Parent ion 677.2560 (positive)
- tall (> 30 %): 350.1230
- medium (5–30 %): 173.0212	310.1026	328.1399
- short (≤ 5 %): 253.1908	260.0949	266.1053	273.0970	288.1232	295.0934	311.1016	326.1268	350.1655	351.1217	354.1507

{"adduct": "[2M+Na]+", "formula": "C16H17N5O3", "fragments": "350.1230 C16H17N5NaO3+", "smiles": "CCCc1nc2c3cc(OC)c(OC)cc3n(CC#N)c(=O)n2n1", "instrument": "Bruker timsTOF Pro 2", "collision_energy": "60 eV", "ccs": "267.5"}
